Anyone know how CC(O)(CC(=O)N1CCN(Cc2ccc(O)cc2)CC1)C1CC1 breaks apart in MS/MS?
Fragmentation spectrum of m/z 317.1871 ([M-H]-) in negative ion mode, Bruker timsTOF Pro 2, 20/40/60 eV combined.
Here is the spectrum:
abundant, 30-100%: 233.1300 [C13H17N2O2-]. less abundant, 5-30%: 317.1872 [C18H25N2O3-] / 127.0873 [C6H11N2O-] / 107.0506 [C7H7O-] / 105.0350 [C7H5O-]. low abundance, 0-5%: 125.0721 [C6H9N2O-] / 77.0401 [C6H5-].
Ion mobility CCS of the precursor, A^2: 192.0
